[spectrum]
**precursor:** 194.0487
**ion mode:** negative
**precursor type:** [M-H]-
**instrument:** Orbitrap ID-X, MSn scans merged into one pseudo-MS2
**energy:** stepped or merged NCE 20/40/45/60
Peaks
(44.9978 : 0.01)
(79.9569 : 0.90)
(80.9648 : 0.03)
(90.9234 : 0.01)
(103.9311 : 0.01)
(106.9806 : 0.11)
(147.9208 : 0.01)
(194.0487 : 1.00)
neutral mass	195.0565
formula	C6H13NO4S
neutral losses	C4H9NO (morpholine) to 106.9806
diagnostic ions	79.9569 = SO3 radical anion
rdbe	1
smiles	O=S(=O)(O)CCN1CCOCC1
name	MES
